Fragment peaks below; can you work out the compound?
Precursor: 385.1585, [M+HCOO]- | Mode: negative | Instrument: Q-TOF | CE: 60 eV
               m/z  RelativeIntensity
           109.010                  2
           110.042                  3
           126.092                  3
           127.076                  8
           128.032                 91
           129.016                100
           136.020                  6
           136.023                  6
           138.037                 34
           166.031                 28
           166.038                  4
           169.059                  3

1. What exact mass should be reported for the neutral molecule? 340.1598
2. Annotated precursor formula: C18H23F2N2O5-
3. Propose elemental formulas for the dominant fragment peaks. 166.031 C8H5FNO2-; 129.016 C6H3F2O-
4. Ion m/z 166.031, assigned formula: C8H5FNO2-
5. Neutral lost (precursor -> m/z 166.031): C10H18FNO3
6. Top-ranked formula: C17H22F2N2O3
7. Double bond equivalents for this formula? 7
8. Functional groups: amide; benzene ring; aryl fluoride
9. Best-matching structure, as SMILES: O=C(COc1cc(F)ccc1F)NCCNC(=O)C1CCCCC1
